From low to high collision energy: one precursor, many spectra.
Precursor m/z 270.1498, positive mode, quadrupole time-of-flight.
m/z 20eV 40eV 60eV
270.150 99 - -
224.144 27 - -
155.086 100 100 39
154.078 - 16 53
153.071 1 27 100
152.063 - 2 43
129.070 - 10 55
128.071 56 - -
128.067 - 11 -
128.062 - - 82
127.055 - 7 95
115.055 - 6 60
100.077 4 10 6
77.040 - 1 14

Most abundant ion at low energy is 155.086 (C12H11+); at high energy it is 153.071 (C12H9+).
PRECURSOR_TYPE:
[M+H]+
Major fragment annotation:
224.144 C16H18N+; 155.086 C12H11+; 154.078 C12H10+; 153.071 C12H9+; 152.063 C12H8+; 129.070 C10H9+; 128.071 C6H10NO2+; 128.062 C10H8+
Give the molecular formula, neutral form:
C17H19NO2
Best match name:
(2S)-1-[2-(naphthalen-2-yl)ethyl]pyrrolidine-2-carboxylic acid
Canonical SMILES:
O=C(O)C1CCCN1CCc1ccc2ccccc2c1
